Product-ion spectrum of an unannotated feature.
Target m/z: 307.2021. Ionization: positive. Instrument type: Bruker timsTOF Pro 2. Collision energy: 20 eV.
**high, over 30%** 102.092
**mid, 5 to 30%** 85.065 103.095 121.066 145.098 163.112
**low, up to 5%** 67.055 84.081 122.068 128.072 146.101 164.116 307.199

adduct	[M+H]+
formula	C17H26N2O3
smiles	C1CCOC1CNC(=O)NC(C)(C)Cc1ccccc1OC
name	1-[1-(2-methoxyphenyl)-2-methylpropan-2-yl]-3-[(oxolan-2-yl)methyl]urea
